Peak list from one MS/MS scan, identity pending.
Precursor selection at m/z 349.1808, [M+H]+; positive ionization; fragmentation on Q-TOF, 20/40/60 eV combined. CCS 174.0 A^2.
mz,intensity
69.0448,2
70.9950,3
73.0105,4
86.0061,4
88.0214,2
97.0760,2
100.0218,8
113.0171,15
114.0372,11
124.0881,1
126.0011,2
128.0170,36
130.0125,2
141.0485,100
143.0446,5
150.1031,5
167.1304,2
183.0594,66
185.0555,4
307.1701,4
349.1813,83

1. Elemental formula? C16H24N6OS
2. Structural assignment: s1cc(CNC2CCc3nc(CC)nn3C2)nc1N(CC)C(C)=O
